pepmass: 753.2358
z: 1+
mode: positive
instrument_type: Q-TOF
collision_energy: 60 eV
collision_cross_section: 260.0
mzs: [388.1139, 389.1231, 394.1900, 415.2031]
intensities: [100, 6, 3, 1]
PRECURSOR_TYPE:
[2M+Na]+
exact_mass_neutral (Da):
365.1239
Assigned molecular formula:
C19H18F3NO3
Write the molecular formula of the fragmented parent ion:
C38H36F6N2NaO6+
